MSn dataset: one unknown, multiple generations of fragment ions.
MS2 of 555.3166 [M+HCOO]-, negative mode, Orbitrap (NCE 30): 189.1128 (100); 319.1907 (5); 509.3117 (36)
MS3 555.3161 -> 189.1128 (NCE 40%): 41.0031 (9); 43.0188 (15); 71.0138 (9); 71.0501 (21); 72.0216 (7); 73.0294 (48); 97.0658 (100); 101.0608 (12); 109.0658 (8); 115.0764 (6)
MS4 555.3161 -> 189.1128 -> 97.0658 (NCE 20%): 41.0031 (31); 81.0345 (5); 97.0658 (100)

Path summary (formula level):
C29H47O10- -(C20H30O6)-> C9H17O4- -(C3H8O3)-> C6H9O-
{"formula": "C28H46O8", "smiles": "CC(CC(O)C(C)(O)C1CCC2(O)C3=CC(=O)C4CC(O)C(O)CC4(C)C3CCC12C)C(C)(O)CO", "reported_from": "Chenopodium quinoa"}
